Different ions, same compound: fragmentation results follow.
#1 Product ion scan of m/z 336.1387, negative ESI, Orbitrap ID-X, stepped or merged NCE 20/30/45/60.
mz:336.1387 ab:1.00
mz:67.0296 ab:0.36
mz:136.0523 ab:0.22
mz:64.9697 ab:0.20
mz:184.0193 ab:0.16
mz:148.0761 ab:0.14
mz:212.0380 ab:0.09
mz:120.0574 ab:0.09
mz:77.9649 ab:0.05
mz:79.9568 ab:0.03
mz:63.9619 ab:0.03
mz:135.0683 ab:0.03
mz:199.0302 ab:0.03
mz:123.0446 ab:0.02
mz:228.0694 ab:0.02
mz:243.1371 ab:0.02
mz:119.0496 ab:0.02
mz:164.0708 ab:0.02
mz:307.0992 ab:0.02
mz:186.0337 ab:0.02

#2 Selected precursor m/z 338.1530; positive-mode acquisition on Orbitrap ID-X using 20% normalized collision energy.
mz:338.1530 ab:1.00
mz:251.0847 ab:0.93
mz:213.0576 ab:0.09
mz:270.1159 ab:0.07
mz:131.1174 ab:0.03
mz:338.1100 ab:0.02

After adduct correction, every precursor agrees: 337.1460 from 336.1387 as [M-H]-; 337.1457 from 338.1530 as [M+H]+.
Formula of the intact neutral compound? C16H23N3O3S. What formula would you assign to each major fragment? from the [M-H]- precursor, 212.0380 C9H10NO3S-; 77.9649 NO2S-; 67.0296 C3H3N2-; 64.9697 HO2S-. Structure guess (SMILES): CCOc1ccc(S(=O)(=O)NCCCn2ccnc2)c(C)c1C.
